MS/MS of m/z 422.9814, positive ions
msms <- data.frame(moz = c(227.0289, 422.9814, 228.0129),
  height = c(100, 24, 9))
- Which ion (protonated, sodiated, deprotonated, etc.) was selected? [M+H]+
- State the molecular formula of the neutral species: C17H12BrFN2O3S
- Resolved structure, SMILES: O=C(Cc1ccc(Br)cc1)NS(=O)(=O)c1ccc(F)c2ncccc12
- Instrument: Orbitrap ID-X
- Collision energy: NCE 20%
